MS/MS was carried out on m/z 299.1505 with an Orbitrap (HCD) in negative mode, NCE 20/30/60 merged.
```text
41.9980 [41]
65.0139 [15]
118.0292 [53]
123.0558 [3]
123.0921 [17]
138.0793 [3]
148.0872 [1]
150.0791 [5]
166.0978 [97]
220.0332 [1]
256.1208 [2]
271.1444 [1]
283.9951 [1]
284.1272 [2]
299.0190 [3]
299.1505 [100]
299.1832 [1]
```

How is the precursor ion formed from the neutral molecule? [M-H]-. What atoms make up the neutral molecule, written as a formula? C16H20N4O2. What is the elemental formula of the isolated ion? C16H19N4O2-. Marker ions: 41.9980 = cyanate. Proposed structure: COc1ccc(C=NNC(=O)c2cc(C(C)(C)C)[nH]n2)cc1.
